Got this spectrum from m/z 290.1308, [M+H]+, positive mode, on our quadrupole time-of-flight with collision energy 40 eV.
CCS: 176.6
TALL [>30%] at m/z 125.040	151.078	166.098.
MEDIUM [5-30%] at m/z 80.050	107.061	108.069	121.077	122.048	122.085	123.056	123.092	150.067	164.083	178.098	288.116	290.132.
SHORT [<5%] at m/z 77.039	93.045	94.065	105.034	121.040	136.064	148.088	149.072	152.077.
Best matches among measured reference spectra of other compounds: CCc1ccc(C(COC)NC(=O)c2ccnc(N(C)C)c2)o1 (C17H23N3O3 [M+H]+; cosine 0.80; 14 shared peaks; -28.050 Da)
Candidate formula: C15H16FN3O2
Best-matching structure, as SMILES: CN(C)c1cc(C(=O)NCc2ccc(O)c(F)c2)ccn1
